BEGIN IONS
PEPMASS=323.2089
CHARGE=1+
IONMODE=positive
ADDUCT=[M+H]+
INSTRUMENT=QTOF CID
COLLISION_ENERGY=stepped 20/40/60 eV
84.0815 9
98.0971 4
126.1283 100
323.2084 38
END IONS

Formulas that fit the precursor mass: C16H26N4O3 (+3.5 ppm), C11H27ClN8O (+6.2 ppm), C15H30O7 (+7.7 ppm), C16H29ClF2N2 (+9.0 ppm); 18 CHNOPSFCl formulas within 10 ppm. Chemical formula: C16H26N4O3. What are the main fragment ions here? 126.1283 C8H16N+; 98.0971 C6H12N+; 84.0815 C5H10N+. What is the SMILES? CCCN1CCCCC1C(=O)N1CC(O)CC1c1nc(C)no1.
